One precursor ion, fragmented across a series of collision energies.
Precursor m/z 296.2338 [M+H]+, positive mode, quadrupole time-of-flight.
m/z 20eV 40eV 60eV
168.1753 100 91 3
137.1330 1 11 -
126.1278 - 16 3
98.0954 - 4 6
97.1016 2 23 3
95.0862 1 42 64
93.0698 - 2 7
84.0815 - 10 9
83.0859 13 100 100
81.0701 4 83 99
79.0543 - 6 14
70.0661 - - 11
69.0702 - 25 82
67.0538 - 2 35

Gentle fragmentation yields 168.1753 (C11H22N+) as the main ion, while stronger fragmentation makes 83.0859 (C6H11+) the main ion.
1. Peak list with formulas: 168.1753 C11H22N+, 137.1330 C10H17+, 126.1278 C8H16N+, 97.1016 C7H13+, 95.0862 C7H11+, 83.0859 C6H11+, 81.0701 C6H9+, 79.0543 C6H7+
2. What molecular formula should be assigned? C16H29N3O2
3. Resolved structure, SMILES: CC(OC)c1noc(CNC2CC(C)CCC2C(C)C)n1
4. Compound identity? N-{[3-(1-methoxyethyl)-1,2,4-oxadiazol-5-yl]methyl}-5-methyl-2-(propan-2-yl)cyclohexan-1-amine
